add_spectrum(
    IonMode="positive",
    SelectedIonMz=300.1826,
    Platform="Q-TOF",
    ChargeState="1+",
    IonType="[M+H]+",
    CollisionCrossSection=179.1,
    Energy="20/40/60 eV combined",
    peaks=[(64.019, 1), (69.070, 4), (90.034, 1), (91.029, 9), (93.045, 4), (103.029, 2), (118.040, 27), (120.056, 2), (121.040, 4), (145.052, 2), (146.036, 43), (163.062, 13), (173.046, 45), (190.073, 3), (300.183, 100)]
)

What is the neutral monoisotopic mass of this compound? 299.1746
Which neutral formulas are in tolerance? C16H21N5O (+2.4 ppm), C16H29NS2 (+3.9 ppm), C11H21F4N5 (+6.7 ppm); 16 CHNOPSFCl formulas within 10 ppm
Which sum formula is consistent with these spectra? C16H21N5O
Predicted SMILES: O=C(NC1CCCCCCC1)c1cccnc1-n1cncn1
Assigned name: N-cyclooctyl-2-(1H-1,2,4-triazol-1-yl)pyridine-3-carboxamide
